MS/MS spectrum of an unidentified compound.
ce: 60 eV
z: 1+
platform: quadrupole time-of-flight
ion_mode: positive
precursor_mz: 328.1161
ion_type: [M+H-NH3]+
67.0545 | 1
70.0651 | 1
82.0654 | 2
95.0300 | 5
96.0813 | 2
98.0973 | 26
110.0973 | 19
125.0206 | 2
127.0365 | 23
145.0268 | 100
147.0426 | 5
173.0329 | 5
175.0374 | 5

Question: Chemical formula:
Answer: C16H19F3N2O3
Question: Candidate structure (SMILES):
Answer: CN(C(=O)COc1cccc(C(F)(F)F)c1)C1(C(N)=O)CCCC1
